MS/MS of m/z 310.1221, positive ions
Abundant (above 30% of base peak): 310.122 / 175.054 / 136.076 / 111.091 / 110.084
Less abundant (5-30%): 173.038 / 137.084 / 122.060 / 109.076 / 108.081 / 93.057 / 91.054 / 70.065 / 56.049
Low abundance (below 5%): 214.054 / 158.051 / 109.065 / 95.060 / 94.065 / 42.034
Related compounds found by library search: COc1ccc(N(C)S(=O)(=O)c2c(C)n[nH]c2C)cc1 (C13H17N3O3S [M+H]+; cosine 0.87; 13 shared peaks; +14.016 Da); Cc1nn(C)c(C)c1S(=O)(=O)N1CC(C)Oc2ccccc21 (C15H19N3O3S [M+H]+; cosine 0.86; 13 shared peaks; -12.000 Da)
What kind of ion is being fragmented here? [M+H]+
What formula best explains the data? C14H19N3O3S
Diagnostic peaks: 91.054 = benzyl/tropylium
Please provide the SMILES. CCc1ccc(O)c(NS(=O)(=O)c2c(C)nn(C)c2C)c1
Instrument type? Orbitrap ID-X
Energy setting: stepped or merged NCE 20/30/60
